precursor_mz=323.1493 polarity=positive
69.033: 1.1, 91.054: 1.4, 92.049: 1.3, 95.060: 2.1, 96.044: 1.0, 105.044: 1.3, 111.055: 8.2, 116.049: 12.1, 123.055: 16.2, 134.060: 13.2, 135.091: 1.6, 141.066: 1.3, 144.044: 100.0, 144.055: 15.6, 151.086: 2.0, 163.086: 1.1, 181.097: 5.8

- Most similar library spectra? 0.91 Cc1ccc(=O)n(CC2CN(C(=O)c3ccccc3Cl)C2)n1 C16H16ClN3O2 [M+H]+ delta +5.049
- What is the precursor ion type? [M+H]+
- Neutral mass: 322.1430
- Predicted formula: C18H18N4O2
- Formula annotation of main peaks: 144.055 C8H6N3+, 144.044 C9H6NO+, 134.060 C8H8NO+, 123.055 C6H7N2O+, 116.049 C8H6N+, 111.055 C5H7N2O+
- What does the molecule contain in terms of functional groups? amide, benzene ring, indole
- Can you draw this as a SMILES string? Cc1ccc(=O)n(CC2CN(C(=O)c3ccc4cc[nH]c4c3)C2)n1
- Instrument: Orbitrap ID-X
- Collision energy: NCE 60
